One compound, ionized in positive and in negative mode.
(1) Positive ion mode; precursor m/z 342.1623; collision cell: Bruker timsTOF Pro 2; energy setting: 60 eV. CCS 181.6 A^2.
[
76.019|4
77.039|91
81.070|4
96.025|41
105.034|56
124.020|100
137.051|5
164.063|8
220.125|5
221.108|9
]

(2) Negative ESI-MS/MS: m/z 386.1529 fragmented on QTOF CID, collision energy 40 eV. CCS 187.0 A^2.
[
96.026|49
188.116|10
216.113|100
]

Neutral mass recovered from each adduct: 341.1550 from 342.1623 as [M+H]+, 341.1547 from 386.1529 as [M+HCOO]-.
1. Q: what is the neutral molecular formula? C19H20FN3O2
2. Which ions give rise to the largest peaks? from the [M+HCOO]- precursor, 216.113 C12H14N3O-; 96.026 C5H3FN-
3. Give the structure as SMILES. O=C(NCC1CCCCN1C(=O)c1ccncc1F)c1ccccc1
4. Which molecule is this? N-{[1-(3-fluoropyridine-4-carbonyl)piperidin-2-yl]methyl}benzamide
